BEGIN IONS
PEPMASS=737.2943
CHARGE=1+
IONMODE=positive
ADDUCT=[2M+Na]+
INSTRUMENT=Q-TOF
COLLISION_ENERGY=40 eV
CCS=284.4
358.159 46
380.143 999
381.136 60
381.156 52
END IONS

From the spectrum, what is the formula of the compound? C19H23N3O2S.
